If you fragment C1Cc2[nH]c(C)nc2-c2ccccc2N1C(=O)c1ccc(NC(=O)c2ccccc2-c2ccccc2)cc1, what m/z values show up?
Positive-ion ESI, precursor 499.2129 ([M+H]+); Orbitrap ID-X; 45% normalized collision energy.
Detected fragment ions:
121.0284	6
181.0649	100
200.1185	2
300.1021	18
